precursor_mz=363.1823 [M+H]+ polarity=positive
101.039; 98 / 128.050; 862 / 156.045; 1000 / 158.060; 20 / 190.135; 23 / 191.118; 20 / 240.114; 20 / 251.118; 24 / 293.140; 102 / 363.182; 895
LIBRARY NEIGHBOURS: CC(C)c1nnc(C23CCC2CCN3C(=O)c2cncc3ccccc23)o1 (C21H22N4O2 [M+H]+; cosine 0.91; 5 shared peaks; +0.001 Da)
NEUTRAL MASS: 362.1743
FORMULA: C21H22N4O2
SMILES: CC(C)c1nnc(C23CCC2CCN3C(=O)c2cnc3ccccc3c2)o1
INSTRUMENT: Bruker timsTOF Pro 2
COLLISION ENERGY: stepped 20/40/60 eV
CCS: 184.6
